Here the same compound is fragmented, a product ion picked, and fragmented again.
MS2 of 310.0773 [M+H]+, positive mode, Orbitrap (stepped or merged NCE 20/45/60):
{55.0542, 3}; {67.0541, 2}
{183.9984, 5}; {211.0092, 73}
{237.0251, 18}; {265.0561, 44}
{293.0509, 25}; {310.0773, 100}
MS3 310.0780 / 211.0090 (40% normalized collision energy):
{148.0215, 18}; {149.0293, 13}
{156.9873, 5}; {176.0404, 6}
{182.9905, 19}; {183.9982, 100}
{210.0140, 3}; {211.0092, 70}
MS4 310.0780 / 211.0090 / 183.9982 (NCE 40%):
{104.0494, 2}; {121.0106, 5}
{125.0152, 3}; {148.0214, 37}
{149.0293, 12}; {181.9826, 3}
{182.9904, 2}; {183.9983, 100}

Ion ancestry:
C14H17ClN3OS+, minus C5H9NO gives C9H8ClN2S+, minus CHN gives C8H7ClNS+
Question: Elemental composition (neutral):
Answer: C14H16ClN3OS
Question: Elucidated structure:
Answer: Cc1cc(Cl)cc2sc(N3CCC(C(N)=O)CC3)nc12
